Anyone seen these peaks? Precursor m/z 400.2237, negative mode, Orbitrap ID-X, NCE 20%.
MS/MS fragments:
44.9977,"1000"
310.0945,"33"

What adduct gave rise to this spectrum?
[M+HCOO]-
What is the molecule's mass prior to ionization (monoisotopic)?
355.2260
Identify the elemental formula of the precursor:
C22H30N3O4-
Formula:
C21H29N3O2
What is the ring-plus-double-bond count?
9
What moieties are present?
alcohol, secondary amine, benzene ring, pyrazole
Structure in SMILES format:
Cc1nn(-c2ccccc2)cc1CNCC1CCC2(CCOCC2)C1O
